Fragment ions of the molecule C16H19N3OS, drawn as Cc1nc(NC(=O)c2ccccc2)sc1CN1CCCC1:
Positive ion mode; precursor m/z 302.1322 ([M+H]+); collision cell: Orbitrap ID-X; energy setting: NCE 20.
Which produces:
72.0807   14 = C4H10N+
105.0336   61 = C7H5O+
231.0590   100 = C12H11N2OS+
